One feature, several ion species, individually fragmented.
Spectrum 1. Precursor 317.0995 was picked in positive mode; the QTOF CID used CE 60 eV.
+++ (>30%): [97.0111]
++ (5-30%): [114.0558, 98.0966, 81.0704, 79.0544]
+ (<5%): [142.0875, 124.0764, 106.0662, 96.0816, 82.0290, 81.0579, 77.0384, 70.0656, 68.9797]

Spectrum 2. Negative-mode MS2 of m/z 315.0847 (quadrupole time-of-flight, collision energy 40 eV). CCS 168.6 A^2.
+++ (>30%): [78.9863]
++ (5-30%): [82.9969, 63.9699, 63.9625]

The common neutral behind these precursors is 316.0922 from 317.0995 as [M+H]+, 316.0920 from 315.0847 as [M-H]-.
formula: C13H20N2O3S2
fragments: from the [M-H]- precursor, 82.9969 C4H3S-, 78.9863 CH3O2S-, 63.9625 O2S-
smiles: CS(=O)(=O)C1CCCN(C(=O)NCc2cccs2)CC1
